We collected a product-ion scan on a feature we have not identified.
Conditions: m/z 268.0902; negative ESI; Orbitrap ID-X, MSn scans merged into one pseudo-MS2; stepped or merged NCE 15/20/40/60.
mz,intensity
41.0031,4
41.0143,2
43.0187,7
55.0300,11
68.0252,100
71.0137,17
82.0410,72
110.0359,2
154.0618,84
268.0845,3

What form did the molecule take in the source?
[M-H]-
Formula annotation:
C12H13F2N3O2
Can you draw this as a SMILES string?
CC(O)C(O)(Cn1cncn1)c1ccc(F)cc1F
